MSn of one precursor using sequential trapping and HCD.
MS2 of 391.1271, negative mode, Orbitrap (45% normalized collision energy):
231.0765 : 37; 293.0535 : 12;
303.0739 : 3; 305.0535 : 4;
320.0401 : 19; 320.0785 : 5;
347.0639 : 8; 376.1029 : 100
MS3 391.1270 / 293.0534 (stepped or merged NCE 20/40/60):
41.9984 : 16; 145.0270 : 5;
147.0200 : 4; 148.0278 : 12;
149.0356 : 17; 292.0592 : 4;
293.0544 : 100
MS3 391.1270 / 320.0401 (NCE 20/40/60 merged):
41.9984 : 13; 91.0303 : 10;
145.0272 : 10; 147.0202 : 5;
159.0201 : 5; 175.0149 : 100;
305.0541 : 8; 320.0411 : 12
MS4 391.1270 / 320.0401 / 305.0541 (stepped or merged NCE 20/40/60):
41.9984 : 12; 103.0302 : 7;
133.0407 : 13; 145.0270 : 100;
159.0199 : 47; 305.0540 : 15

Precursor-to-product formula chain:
C20H18F3N2O3-, minus C3H11FO2 gives C17H7F2N2O-
1. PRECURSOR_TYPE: [M-H]-
2. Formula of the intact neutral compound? C20H19F3N2O3
3. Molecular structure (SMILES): COc1ccc(NC(=O)c2cccc(C(F)(F)F)c2)cc1N1CCCCC1=O
